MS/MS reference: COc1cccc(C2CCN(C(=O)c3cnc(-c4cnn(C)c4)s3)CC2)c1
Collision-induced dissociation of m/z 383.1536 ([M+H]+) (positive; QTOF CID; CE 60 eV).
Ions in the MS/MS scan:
* 91.0544 (19) [C7H7+]
* 107.0493 (6) [C7H7O+]
* 108.0562 (17)
* 120.0562 (10)
* 121.0653 (45) [C8H9O+]
* 125.0173 (36) [C5H5N2S+]
* 128.0624 (6) [C10H8+]
* 133.0655 (9) [C9H9O+]
* 138.0255 (9) [C6H6N2S+]
* 145.0654 (12) [C10H9O+]
* 146.0723 (9)
* 147.0803 (11) [C10H11O+]
* 160.0881 (12)
* 164.0283 (100) [C7H6N3S+]
* 166.0420 (5) [C7H8N3S+]
* 192.0229 (20) [C8H6N3OS+]
Collision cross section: 204.6
